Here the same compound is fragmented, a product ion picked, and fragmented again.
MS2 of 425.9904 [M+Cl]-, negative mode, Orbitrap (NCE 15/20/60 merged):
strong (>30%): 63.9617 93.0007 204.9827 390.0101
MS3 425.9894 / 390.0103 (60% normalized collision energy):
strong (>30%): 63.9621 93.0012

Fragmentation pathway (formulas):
C14H12Cl2F2N3O4S-, minus ClH gives C14H11ClF2N3O4S-
1. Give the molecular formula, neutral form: C14H12ClF2N3O4S
2. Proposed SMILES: CCS(=O)(=O)c1ncc(Cl)c(C(=O)Nc2ccc(OC(F)F)cc2)n1
